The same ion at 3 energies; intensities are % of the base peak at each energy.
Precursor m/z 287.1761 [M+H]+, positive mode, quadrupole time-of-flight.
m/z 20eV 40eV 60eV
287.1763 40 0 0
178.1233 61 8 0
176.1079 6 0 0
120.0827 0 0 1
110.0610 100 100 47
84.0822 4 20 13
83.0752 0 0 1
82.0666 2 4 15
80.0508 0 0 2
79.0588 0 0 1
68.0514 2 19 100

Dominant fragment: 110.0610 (C6H8NO+) at low energy, 68.0514 (C4H6N+) at high energy.
Fragment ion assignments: 178.1233 C11H16NO+, 110.0610 C6H8NO+, 84.0822 C5H10N+, 82.0666 C5H8N+, 68.0514 C4H6N+. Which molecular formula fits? C17H22N2O2. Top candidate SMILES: Cc1noc(C)c1CN1CCC(Oc2ccccc2)CC1.
